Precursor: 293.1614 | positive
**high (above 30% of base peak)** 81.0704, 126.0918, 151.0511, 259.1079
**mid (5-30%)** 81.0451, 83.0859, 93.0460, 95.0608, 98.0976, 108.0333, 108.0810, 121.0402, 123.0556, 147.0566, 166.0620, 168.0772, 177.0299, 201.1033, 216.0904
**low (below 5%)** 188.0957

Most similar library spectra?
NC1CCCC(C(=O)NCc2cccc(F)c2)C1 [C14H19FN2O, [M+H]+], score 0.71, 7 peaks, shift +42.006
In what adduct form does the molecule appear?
[M+H]+
Exact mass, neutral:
292.1535
Candidate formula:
C14H20N4O3
Main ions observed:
259.1079 C14H15N2O3+, 151.0511 C7H7N2O2+, 126.0918 C7H12NO+
Predicted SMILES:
C1(C(=O)Nc2cnc(OC)c(C(N)=O)c2)CCCC(N)C1
MS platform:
Bruker timsTOF Pro 2
Collision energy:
40 eV
Collision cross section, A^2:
177.8
